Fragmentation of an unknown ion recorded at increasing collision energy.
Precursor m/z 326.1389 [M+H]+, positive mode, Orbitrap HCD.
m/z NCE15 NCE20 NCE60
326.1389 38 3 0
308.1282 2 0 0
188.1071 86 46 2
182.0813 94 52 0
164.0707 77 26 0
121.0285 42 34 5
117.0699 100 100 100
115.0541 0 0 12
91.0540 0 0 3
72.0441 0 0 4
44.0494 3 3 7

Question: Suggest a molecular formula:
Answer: C19H19NO4
Question: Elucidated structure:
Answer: c1cc(OCCNC(=O)C2CCc3ccccc32)ccc1C(=O)O
Question: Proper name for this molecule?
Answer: 4-{2-[(2,3-dihydro-1H-inden-1-yl)formamido]ethoxy}benzoic acid
